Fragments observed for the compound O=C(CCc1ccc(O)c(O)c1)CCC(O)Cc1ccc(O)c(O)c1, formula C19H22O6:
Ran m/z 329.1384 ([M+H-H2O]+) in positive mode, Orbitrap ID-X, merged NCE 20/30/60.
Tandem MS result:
strong (>30%): 121.0646 [C8H9O+] 123.0438 [C7H7O2+] 149.0597 [C9H9O2+] 163.0753 [C10H11O2+] 225.0763 329.1393 [C19H21O5+]
medium (5-30%): 91.0540 [C7H7+] 103.0539 [C8H7+] 117.0697 [C9H9+] 131.0490 [C9H7O+] 145.0647 [C10H9O+] 163.0390 [C9H7O3+] 193.0497 207.0655 [C11H11O4+] 223.0604 297.1134
